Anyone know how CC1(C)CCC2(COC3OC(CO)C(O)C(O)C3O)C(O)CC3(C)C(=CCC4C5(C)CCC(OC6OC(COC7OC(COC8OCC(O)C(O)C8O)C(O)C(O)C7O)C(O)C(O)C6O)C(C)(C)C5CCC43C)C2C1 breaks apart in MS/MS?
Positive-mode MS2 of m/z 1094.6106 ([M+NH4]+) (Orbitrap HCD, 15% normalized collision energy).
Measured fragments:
163.0601:17, 259.0813:23, 295.1029:97, 325.1134:100, 405.3517:22, 407.3686:36, 423.3631:77, 441.3728:29
